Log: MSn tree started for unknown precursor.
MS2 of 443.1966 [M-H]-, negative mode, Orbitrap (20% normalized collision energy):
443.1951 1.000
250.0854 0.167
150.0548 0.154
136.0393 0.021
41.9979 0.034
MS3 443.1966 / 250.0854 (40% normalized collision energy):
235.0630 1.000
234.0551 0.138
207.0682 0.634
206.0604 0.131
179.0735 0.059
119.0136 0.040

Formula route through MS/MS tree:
C27H27N2O4-, minus C11H15NO2 gives C16H12NO2-
What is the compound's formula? C27H28N2O4. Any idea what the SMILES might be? CCOc1ccc(C(CNC(=O)c2ccccc2OC)c2c[nH]c3ccccc23)cc1OC.
